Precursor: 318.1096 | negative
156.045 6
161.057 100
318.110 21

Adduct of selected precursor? [M-H]-. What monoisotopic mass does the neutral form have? 319.1182. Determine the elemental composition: C16H13N7O. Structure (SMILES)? O=C(Cn1ccc2ccccc21)Nc1cc(-n2cncn2)ncn1. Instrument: Orbitrap ID-X. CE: NCE 30.
